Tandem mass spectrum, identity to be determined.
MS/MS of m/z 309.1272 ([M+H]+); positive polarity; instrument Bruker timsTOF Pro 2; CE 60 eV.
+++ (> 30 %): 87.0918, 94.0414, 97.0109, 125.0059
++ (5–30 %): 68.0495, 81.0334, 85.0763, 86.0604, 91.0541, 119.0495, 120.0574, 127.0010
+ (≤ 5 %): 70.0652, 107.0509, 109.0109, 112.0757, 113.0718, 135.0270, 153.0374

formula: C15H20N2O3S
smiles: CC(=O)N1CCN(C(=O)C(C)Sc2ccc(O)cc2)CC1
